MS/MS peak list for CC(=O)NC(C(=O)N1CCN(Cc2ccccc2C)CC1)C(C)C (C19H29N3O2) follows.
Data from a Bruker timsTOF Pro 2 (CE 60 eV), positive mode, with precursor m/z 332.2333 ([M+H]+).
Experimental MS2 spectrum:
72.081	20	C4H10N+
77.039	17	C6H5+
79.054	15	C6H7+
103.054	12	C8H7+
105.070	100	C8H9+
Ion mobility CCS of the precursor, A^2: 178.2
